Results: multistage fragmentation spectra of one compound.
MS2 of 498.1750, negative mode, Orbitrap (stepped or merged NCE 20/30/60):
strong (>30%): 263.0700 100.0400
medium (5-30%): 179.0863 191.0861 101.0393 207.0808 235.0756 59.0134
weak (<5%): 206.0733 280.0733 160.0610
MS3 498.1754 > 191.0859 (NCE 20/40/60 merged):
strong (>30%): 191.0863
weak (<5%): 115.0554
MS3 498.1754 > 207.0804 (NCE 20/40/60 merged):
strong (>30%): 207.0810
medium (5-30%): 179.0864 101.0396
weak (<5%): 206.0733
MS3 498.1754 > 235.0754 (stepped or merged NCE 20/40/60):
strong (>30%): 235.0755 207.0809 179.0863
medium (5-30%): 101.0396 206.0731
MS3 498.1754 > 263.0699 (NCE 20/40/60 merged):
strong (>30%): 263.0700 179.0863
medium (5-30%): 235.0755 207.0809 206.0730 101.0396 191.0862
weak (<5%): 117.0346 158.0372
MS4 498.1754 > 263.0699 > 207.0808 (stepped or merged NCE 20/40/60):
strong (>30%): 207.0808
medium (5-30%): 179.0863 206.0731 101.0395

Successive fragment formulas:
C26H28NO9- -(C11H17NO9)-> C15H11-
C26H28NO9- -(C11H17NO8)-> C15H11O-
C26H28NO9- -(C10H17NO7)-> C16H11O2-
C26H28NO9- -(C9H17NO6)-> C17H11O3- -(C2O2)-> C15H11O-
ADDUCT	[M-H]-
FORMULA	C26H29NO9
SMILES	COCC1OC(OC2OC(=O)C(C(O)c3ccccc3)=C2c2ccccc2)C(NC(C)=O)C(O)C1O
